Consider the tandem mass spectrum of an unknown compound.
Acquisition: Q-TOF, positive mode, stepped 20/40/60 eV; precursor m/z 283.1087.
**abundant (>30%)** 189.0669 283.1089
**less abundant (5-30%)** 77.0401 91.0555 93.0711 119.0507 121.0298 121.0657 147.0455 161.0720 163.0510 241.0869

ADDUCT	[M+H]+
NEUTRAL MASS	282.1004
FRAGMENTS	189.0669 C10H9N2O2+; 121.0657 C8H9O+; 91.0555 C7H7+
DIAGNOSTIC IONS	77.0401 = phenyl
FORMULA	C16H14N2O3
GROUPS	benzene ring
SMILES	c1ccc(OCCOc2cccc(-c3nnco3)c2)cc1
